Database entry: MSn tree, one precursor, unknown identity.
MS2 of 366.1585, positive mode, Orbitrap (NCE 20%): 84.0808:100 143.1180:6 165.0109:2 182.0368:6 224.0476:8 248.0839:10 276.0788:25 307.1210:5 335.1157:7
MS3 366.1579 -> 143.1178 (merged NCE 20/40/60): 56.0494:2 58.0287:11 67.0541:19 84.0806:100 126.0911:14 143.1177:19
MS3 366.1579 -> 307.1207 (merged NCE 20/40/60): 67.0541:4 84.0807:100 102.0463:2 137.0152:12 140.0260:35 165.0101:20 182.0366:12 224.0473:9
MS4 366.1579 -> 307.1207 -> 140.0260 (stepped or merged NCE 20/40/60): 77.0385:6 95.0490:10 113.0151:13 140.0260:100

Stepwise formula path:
C18H25ClN3O3+ -(C11H10ClNO2)-> C7H15N2O+
C18H25ClN3O3+ -(C2H5NO)-> C16H20ClN2O2+ -(C9H13NO2)-> C7H7ClN+
ADDUCT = [M+H]+
FORMULA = C18H24ClN3O3
SMILES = CNC(=O)C1(NC(=O)CC(NC(C)=O)c2ccc(Cl)cc2)CCCC1
NAME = 1-[3-(4-chlorophenyl)-3-acetamidopropanamido]-N-methylcyclopentane-1-carboxamide
